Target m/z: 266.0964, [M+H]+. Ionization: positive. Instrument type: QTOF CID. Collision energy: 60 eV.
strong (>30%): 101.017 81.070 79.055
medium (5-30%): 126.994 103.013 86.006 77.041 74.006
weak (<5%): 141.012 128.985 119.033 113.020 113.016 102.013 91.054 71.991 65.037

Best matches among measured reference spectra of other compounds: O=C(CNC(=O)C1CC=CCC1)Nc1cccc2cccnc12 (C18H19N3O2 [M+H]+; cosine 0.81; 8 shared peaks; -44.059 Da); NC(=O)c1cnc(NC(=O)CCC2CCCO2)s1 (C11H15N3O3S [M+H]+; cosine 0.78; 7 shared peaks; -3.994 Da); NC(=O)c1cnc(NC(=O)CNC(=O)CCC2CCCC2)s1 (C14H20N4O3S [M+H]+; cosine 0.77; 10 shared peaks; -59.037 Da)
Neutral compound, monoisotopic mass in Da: 265.0885
Formulas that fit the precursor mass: C12H15N3O2S (+2.4 ppm), C10H17FNO4P (+4.5 ppm), C14H16ClNO2 (+8.2 ppm); 23 CHNOPSFCl formulas within 10 ppm
Which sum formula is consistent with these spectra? C12H15N3O2S
Which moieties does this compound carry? amide; thiazole
Resolved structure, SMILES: N(CC(=O)Nc1nccs1)C(=O)C1CCC2CC21
